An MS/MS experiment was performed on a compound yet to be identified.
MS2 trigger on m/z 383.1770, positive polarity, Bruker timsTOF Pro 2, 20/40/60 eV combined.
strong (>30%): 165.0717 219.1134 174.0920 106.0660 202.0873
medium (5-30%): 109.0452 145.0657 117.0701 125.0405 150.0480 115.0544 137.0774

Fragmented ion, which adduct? [M+H]+. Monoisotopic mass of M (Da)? 382.1693. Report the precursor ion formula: C22H24FN2O3+. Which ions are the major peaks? 219.1134 C12H15N2O2+, 165.0717 C10H10FO+, 125.0405 C7H6FO+, 117.0701 C9H9+, 109.0452 C7H6F+. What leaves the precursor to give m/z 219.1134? C10H9FO. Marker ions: 109.0452 = fluorobenzyl. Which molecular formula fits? C22H23FN2O3. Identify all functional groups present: amide; benzene ring; aryl fluoride. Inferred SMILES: O=C(Cc1ccc(NC(=O)C2CC2)cc1)NC1CCCOc2c(F)cccc21. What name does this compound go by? N-(4-{[(9-fluoro-2,3,4,5-tetrahydro-1-benzoxepin-5-yl)carbamoyl]methyl}phenyl)cyclopropanecarboxamide.
